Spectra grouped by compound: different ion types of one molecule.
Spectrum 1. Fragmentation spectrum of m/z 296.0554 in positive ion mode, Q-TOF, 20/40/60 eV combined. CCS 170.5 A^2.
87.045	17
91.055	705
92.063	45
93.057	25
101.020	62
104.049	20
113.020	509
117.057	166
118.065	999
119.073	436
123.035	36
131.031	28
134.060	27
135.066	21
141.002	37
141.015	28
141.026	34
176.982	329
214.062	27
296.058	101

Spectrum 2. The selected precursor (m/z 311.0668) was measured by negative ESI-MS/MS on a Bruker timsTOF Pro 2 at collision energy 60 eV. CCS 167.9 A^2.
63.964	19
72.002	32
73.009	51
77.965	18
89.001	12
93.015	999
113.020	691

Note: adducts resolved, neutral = 312.0747 from 296.0554 as [M+H-NH3]+; 312.0741 from 311.0668 as [M-H]-.
FORMULA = C14H14F2N2O2S
FRAGMENTS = from the [M+H-NH3]+ precursor, 176.982 C6H3F2O2S+; 119.073 C8H9N+; 118.065 C8H8N+; 117.057 C8H7N+; 113.020 C6H3F2+
SMILES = NC(CNS(=O)(=O)c1cc(F)ccc1F)c1ccccc1
